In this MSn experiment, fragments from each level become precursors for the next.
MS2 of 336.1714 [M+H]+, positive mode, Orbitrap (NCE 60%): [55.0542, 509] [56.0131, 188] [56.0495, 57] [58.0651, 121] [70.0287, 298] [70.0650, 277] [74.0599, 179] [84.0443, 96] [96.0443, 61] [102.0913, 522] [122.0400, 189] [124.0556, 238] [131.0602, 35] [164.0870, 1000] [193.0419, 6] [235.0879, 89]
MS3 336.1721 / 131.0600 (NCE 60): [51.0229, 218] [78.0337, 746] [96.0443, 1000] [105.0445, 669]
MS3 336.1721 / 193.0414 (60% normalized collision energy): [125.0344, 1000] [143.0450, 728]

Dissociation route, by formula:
C17H23FN3O3+, minus C9H16FNO3 gives C8H7N2+
C17H23FN3O3+, minus C8H17NO gives C9H6FN2O2+
Q: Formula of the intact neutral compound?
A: C17H22FN3O3
Q: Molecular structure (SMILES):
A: O=C(NC1CCCN(c2ccccc2F)C1=O)N1CCCOCC1
